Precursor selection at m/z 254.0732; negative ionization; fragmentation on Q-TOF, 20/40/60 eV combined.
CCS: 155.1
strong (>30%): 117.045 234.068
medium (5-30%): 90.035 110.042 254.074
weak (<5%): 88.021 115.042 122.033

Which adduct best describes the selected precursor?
[M-H]-
Which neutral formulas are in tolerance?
C7H18N3O3PS (-0.7 ppm), C14H10FN3O (-1.2 ppm), C11H11F2N3O2 (-5.7 ppm), C12H15FNO2P (-7.7 ppm), C13H15ClFNO (-8.4 ppm); 19 CHNOPSFCl formulas within 10 ppm
Which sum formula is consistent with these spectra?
C14H10FN3O
Predicted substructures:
amide; benzene ring; pyridine; pyrazole; aryl fluoride
Can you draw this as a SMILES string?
O=C(Nc1ccccc1F)c1cnn2ccccc12
